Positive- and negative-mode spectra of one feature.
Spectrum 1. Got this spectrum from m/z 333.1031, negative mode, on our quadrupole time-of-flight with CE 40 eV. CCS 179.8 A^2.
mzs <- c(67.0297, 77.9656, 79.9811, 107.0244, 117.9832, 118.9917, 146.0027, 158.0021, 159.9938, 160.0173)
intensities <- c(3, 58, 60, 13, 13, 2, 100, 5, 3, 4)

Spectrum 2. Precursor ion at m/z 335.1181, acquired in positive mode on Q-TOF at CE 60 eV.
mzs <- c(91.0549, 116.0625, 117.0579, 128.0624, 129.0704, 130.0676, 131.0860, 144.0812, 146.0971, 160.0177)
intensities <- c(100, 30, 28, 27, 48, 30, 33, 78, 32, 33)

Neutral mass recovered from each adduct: 334.1104 from 333.1031 as [M-H]-, 334.1108 from 335.1181 as [M+H]+.
1. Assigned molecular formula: C15H18N4O3S
2. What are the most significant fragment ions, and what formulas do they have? from the [M+H]+ precursor, 160.0177 C4H6N3O2S+, 144.0812 C10H10N+, 131.0860 C10H11+, 129.0704 C10H9+, 91.0549 C7H7+
3. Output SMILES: C1(C)Cc2ccccc2CN1C(=O)Cn1cc(S(N)(=O)=O)cn1
4. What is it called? 1-[2-(3-methyl-1,2,3,4-tetrahydroisoquinolin-2-yl)-2-oxoethyl]-1H-pyrazole-4-sulfonamide
